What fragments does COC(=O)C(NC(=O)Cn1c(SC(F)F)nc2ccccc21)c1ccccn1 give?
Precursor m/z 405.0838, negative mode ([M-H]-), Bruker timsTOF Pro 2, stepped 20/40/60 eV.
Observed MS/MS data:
82.977,11.2
117.045,4.6
149.018,100.0
163.034,4.0
172.090,3.1
188.056,2.2
199.017,3.4
292.110,4.0
337.106,7.4
355.086,74.7
